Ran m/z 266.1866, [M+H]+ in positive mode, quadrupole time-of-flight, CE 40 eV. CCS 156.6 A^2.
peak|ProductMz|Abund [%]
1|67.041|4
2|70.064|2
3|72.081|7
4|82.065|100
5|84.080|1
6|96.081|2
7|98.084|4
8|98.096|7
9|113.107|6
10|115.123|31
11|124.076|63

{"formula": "C14H23N3O2", "groups": "amide; tertiary amine; piperazine", "smiles": "Cc1noc(C)c1C(C)C(=O)N1CCN(C)CC1C", "name": "2-(3,5-dimethyl-1,2-oxazol-4-yl)-1-(2,4-dimethylpiperazin-1-yl)propan-1-one"}
